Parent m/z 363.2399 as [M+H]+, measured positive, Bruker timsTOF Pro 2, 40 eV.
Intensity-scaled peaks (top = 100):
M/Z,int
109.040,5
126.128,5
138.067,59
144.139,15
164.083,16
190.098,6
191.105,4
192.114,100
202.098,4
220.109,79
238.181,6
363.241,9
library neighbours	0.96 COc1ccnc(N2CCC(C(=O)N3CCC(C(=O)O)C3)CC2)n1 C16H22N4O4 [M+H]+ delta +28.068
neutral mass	362.2318
formula	C19H30N4O3
precursor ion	C19H31N4O3+
smiles	CCCC1(CO)CCN(C(=O)C2CCN(c3nccc(OC)n3)CC2)C1
